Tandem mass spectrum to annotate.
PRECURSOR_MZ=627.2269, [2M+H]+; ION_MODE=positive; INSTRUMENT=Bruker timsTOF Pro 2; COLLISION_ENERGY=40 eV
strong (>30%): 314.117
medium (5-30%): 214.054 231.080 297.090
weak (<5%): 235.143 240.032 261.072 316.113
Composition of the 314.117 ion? C13H20N3O4S+. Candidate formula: C13H19N3O4S. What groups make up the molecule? methoxy; sulfonamide; urea; benzene ring. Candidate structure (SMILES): C=CCNC(=O)NCCc1ccc(OC)c(S(N)(=O)=O)c1.
